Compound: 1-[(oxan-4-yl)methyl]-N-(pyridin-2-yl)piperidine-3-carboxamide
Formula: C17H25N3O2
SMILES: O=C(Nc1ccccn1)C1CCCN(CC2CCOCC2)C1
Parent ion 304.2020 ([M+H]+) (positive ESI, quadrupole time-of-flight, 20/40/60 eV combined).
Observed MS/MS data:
95.0614:16[C5H7N2+] 97.0659:7[C6H9O+] 124.0766:9[C7H10NO+] 161.0719:10[C9H9N2O+] 182.1548:7[C11H20NO+] 210.1497:27[C12H20NO2+] 304.2029:100[C17H26N3O2+]
CCS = 176.2
